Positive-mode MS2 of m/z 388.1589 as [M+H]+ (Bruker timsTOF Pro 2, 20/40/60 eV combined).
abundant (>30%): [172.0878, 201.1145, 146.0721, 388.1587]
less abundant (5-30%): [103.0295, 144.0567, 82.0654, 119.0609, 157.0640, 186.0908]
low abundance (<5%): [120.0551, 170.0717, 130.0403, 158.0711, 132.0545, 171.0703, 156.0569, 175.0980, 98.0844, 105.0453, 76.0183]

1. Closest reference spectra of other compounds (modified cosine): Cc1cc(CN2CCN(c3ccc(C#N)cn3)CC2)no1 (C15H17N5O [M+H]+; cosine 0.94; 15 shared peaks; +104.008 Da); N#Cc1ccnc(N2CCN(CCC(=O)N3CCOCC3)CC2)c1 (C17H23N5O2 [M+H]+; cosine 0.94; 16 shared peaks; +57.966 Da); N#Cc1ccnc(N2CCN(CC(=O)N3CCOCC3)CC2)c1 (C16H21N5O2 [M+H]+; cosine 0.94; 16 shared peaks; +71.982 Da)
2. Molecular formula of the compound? C19H19F2N5O2
3. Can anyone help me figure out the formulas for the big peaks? 186.0908 C12H12NO+, 170.0717 C10H8N3+, 158.0711 C9H8N3+, 130.0403 C7H4N3+, 120.0551 C6H6N3+, 119.0609 C7H7N2+, 103.0295 C6H3N2+, 82.0654 C5H8N+
4. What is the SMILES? N#Cc1ccnc(N2CCN(CC(=O)Nc3ccccc3OC(F)F)CC2)c1
5. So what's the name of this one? 2-[4-(4-cyanopyridin-2-yl)piperazin-1-yl]-N-[2-(difluoromethoxy)phenyl]acetamide
